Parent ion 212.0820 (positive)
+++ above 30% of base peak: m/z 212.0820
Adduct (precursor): [M+H]+
Monoisotopic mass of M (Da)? 211.0746
What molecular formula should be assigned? C12H9N3O
Which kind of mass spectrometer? Orbitrap ID-X
Collision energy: 20% (normalized)
